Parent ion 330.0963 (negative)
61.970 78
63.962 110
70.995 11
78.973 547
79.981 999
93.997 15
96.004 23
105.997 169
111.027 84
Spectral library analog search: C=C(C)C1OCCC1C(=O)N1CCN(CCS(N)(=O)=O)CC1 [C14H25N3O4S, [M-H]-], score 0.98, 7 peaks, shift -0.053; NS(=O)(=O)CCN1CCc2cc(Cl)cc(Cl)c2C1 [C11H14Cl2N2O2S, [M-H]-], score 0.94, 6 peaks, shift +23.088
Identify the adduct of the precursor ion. [M-H]-
Which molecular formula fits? C13H21N3O3S2
Which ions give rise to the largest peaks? 111.027 C6H7S-; 105.997 C2H4NO2S-; 79.981 H2NO2S-; 78.973 HNO2S-; 63.962 O2S-
Enter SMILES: Cc1scc(C(=O)N2CCN(CCS(N)(=O)=O)CC2)c1C
Instrument: Bruker timsTOF Pro 2
Which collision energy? 60 eV
Collision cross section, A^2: 186.8
